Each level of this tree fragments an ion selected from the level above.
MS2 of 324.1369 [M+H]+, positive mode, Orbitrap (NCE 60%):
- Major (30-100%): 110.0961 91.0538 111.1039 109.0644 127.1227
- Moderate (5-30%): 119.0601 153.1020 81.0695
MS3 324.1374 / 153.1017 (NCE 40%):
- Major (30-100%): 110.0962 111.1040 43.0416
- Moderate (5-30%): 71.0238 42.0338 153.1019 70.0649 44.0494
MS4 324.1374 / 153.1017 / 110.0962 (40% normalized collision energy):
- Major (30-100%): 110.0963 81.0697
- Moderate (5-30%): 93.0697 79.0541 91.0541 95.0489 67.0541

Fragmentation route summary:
C15H22N3O3S+, minus C7H9NO2S gives C8H13N2O+, minus CHNO gives C7H12N+
Question: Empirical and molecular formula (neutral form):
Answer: C15H21N3O3S
Question: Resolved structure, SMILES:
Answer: Cc1ccc(S(=O)(=O)NC(=O)NN2CC3CCCC3C2)cc1
Question: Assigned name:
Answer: gliclazide
